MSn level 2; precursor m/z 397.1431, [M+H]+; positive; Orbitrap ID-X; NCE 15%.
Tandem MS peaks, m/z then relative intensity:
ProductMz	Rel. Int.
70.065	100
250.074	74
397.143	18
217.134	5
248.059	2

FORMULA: C21H21ClN4O2
SMILES: O=C(NCCc1ccccc1)N1CCCC1c1nc(-c2cccc(Cl)c2)no1
